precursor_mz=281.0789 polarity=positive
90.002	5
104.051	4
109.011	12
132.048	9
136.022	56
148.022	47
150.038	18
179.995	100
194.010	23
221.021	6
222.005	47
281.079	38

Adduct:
[M+H]+
What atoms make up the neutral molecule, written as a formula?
C13H16N2OS2
Any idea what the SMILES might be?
CC(C)NC(=O)CSCc1nc2ccccc2s1
Instrument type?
Bruker timsTOF Pro 2
Energy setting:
20/40/60 eV combined
